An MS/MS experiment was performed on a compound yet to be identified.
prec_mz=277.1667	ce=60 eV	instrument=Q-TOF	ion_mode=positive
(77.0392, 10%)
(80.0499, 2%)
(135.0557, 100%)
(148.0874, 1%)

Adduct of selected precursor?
[M+H]+
Which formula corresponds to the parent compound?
C14H20N4O2
Best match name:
3-(1-{1H,4H,5H,6H-cyclopenta[c]pyrazol-3-yl}-N-methylformamido)-N-cyclopropylpropanamide
Molecular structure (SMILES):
CN(CCC(=O)NC1CC1)C(=O)c1n[nH]c2c1CCC2
